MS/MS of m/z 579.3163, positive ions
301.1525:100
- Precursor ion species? [2M+Na]+
- Write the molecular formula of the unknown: C15H22N2O3
- MS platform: Bruker timsTOF Pro 2
- CE: 20 eV
- Collision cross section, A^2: 244.9
